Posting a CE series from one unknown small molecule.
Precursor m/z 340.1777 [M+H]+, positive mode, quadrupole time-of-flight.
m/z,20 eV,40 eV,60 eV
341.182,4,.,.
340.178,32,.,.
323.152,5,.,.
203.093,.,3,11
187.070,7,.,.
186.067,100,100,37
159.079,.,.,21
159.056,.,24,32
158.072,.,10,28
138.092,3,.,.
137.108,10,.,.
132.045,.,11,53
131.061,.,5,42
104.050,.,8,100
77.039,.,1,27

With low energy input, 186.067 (C10H8N3O+) is the prominent product ion; with high energy input, 104.050 (C7H6N+) is.
Interpreted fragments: 203.093 C10H11N4O+, 186.067 C10H8N3O+, 159.079 C11H11O+, 158.072 C9H8N3+, 137.108 C8H13N2+, 132.045 C8H6NO+, 104.050 C7H6N+, 77.039 C6H5+
Molecular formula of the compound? C18H21N5O2
Inferred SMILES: Cc1cc(-n2cncn2)ccc1C(=O)NC1CCC(=O)NC1C1CC1
